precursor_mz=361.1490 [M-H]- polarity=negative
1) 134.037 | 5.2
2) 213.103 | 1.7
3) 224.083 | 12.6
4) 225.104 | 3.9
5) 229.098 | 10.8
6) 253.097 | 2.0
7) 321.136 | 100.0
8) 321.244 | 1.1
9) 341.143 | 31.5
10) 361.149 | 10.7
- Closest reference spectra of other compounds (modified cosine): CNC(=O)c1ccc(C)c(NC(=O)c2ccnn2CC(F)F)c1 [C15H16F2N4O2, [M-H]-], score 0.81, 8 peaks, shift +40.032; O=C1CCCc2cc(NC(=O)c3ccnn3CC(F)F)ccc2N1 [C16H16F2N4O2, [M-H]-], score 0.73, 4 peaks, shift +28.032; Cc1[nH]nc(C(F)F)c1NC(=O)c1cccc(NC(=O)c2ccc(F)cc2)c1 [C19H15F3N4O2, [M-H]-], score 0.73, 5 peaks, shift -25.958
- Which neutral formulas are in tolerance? C11H20F2N10S (+0.4 ppm), C18H20F2N4O2 (+2.3 ppm), C13H18F4N8 (-7.7 ppm), C10H28ClN6O4P (-9.8 ppm); 79 CHNOPSFCl formulas within 10 ppm
- Give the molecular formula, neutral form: C18H20F2N4O2
- Canonical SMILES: Cc1ccc(C(=O)NCC2CC2)cc1NC(=O)c1ccnn1CC(F)F
- What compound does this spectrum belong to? N-{5-[(cyclopropylmethyl)carbamoyl]-2-methylphenyl}-1-(2,2-difluoroethyl)-1H-pyrazole-5-carboxamide
- MS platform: Bruker timsTOF Pro 2
- CE: 20 eV
- Collision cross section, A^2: 188.6
